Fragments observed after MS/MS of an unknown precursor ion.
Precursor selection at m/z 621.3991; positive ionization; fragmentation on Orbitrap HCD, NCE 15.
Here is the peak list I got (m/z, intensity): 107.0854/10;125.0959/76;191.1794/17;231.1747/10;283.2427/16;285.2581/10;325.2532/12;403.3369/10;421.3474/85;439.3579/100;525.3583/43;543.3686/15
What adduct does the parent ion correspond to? [M+H]+
Which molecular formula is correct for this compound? C35H56O9
Deduced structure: C=C(C)C(O)CCC(C)(O)C1(O)CCC2(C)C1C(OC(C)=O)CC1C3(C)CCC(OC(=O)CC(=O)O)C(C)(C)C3CCC12C
